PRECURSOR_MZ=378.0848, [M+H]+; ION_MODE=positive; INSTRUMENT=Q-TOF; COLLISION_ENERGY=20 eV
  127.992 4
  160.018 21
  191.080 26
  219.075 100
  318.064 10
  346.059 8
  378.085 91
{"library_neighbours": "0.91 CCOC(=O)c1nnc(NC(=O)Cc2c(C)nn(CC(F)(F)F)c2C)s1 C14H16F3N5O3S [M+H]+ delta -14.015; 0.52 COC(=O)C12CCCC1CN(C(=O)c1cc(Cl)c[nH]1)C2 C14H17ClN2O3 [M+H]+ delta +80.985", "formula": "C13H14F3N5O3S", "fragments": "346.059 C12H11F3N5O2S+; 318.064 C11H11F3N5OS+; 219.075 C9H10F3N2O+; 191.080 C8H10F3N2+", "smiles": "COC(=O)c1nsc(NC(=O)Cc2c(C)nn(CC(F)(F)F)c2C)n1"}
